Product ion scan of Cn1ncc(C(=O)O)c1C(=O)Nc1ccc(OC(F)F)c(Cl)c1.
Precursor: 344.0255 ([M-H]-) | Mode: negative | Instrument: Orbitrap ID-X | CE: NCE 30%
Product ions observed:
m/z	54.0344	81.0453	167.9852	197.9757	217.9819	249.0305	300.0353
RA	3	8	56	4	8	6	100
annotation	-	C4H5N2-	C7H3ClNO2-	C8H2ClFNO2-	-	-	C12H9ClF2N3O2-
